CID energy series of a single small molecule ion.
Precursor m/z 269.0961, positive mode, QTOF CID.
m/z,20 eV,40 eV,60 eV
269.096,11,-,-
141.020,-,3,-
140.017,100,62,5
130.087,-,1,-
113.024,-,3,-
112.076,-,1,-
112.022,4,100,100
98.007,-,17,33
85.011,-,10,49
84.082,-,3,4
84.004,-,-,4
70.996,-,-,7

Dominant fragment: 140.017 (C6H6NOS+) at low energy, 112.022 (C5H6NS+) at high energy.
{"adduct": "[M+H]+", "fragments": "140.017 C6H6NOS+; 112.022 C5H6NS+; 98.007 C4H4NS+", "formula": "C12H16N2O3S", "smiles": "O=C(O)C1CCCN(C(=O)CCc2cscn2)C1", "name": "1-[3-(1,3-thiazol-4-yl)propanoyl]piperidine-3-carboxylic acid"}
